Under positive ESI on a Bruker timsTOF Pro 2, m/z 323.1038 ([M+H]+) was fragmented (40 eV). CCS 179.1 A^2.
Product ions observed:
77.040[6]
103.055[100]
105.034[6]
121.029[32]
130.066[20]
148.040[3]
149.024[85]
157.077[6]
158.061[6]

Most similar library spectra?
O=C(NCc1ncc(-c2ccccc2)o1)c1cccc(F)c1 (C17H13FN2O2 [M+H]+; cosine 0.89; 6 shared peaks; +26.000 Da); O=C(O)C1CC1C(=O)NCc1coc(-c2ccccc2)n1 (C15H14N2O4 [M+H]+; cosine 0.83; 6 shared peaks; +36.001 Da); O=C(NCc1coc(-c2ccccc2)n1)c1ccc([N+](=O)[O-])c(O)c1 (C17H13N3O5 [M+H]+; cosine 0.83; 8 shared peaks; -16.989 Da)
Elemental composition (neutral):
C18H14N2O4
How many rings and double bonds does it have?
13
Translate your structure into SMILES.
O=C(O)c1cccc(C(=O)NCc2coc(-c3ccccc3)n2)c1
